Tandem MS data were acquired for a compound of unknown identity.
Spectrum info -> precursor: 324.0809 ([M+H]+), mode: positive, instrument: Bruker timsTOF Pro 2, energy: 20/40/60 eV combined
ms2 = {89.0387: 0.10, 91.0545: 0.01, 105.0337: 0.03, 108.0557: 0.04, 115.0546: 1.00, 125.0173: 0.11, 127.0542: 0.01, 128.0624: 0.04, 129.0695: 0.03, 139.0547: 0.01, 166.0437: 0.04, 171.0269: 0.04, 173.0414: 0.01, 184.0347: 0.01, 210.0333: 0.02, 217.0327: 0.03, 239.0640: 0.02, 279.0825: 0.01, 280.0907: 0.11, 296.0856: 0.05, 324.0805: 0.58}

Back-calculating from [M+H]+, 324.0809 - 1.0073 yields a neutral mass of 323.0736 Da.
74 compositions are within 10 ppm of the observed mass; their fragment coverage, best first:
C8H15FN7O2PS +2.1 ppm, 100%
C17H13N3O2S +2.4 ppm, 97%
C9H15ClFN7OS +1.5 ppm, 93%
C11H12F3N3O5 +2.2 ppm, 93%
Fragment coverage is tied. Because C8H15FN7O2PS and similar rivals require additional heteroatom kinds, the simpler C17H13N3O2S is chosen (+2.4 ppm; RDBE 13).
Identify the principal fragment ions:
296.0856 C16H14N3OS+, loss of carbon monoxide (CO)
280.0907 C16H14N3S+, loss of carbon dioxide (CO2)
166.0437 C7H8N3S+, loss of C10H6O2
115.0546 C9H7+, loss of C8H7N3O2S
Substructures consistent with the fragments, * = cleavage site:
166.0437 *c1cnc(-c2cnn(C)c2)s1
115.0546 *CC#Cc1ccccc1
The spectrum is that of 3-phenylprop-2-yn-1-yl 2-(1-methyl-1H-pyrazol-4-yl)-1,3-thiazole-5-carboxylate, C17H13N3O2S, SMILES Cn1cc(-c2ncc(C(=O)OCC#Cc3ccccc3)s2)cn1.
